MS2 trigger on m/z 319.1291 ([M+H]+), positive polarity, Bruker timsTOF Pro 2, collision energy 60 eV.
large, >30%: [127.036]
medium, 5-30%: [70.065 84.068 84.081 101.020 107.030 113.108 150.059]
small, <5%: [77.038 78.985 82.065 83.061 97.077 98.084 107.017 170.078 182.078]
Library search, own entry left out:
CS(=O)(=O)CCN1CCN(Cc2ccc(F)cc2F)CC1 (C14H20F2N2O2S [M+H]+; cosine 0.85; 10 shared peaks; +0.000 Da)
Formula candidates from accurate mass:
C14H20F2N2O2S (+1.5 ppm), C9H21ClF2N6S (+4.2 ppm), C16H21ClF2O2 (+6.3 ppm); 58 CHNOPSFCl formulas within 10 ppm
Composition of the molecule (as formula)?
C14H20F2N2O2S
Label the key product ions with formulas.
150.059 C5H12NO2S+, 127.036 C7H5F2+, 113.108 C6H13N2+, 84.068 C4H8N2+, 70.065 C4H8N+
What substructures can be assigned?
sulfone, tertiary amine, benzene ring, piperazine, aryl fluoride
Compound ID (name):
1-[(2,5-difluorophenyl)methyl]-4-(2-methanesulfonylethyl)piperazine
Any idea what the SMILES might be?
CS(=O)(=O)CCN1CCN(Cc2cc(F)ccc2F)CC1
